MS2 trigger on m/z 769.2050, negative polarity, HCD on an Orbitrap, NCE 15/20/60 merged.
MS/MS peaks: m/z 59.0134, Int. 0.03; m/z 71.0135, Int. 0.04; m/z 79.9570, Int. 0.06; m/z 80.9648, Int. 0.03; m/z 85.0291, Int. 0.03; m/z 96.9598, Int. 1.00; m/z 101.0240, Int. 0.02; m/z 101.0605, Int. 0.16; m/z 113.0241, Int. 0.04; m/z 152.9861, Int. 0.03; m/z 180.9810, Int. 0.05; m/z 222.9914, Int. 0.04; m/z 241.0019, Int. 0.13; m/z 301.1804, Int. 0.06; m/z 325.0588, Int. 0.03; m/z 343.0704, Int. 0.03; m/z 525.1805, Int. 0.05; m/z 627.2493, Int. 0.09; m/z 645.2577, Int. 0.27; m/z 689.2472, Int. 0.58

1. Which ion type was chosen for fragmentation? [M-H]-
2. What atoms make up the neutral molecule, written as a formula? C31H46O18S2
3. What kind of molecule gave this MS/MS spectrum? Lipids and lipid-like molecules > Prenol lipids > Terpene glycosides
4. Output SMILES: C=C1C2CCC3C4(C)CC(OC5OC(CO)C(OS(=O)(=O)O)C(OS(=O)(=O)O)C5OC(=O)CC(C)C)CC(C(=O)O)(C(=O)O)C4CCC3(C2)C1O
5. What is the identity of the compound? Carboxyatractyloside
6. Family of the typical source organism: Asteraceae
